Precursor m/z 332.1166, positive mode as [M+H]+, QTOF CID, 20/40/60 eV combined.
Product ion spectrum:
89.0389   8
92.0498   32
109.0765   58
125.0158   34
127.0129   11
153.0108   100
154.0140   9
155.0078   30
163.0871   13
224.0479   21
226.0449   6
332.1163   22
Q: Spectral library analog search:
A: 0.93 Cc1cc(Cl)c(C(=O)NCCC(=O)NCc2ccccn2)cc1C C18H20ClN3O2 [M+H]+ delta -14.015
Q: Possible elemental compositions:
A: C17H18ClN3O2 (+1.7 ppm), C14H19ClFN3O3 (-1.7 ppm), C9H22ClN5O4S (+3.7 ppm), C10H20F2N3O5P (-4.7 ppm), C12H18ClF4N3O (+5.7 ppm); 60 CHNOPSFCl formulas within 10 ppm
Q: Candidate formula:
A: C17H18ClN3O2
Q: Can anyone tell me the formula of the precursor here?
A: C17H19ClN3O2+
Q: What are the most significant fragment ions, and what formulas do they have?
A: 153.0108 C8H6ClO+, 125.0158 C7H6Cl+, 109.0765 C6H9N2+
Q: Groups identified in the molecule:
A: amide; benzene ring; pyridine; aryl chloride
Q: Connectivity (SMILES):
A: C(CNC(=O)c1cccc(C)c1Cl)C(=O)NCc1ccccn1
